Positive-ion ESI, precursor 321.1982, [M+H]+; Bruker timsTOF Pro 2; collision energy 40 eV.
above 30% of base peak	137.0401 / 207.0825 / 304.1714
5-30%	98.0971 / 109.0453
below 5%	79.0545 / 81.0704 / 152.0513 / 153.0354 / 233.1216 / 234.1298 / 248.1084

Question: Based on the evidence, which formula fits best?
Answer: C18H25FN2O2
Question: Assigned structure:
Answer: NCC1CCCCN1C(=O)c1ccc(F)c(COCC2CC2)c1
